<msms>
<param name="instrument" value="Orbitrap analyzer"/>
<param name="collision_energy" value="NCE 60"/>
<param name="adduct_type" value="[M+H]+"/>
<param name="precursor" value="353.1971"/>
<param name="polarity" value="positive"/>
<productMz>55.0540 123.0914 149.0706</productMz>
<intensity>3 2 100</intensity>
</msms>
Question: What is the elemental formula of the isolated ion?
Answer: C20H25N4O2+
Question: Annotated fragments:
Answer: 149.0706 C8H9N2O+
Question: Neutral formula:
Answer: C20H24N4O2
Question: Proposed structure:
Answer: Cc1ccc(C(=O)NCC2CC2)cc1NC(=O)c1cnn2c1CCCC2
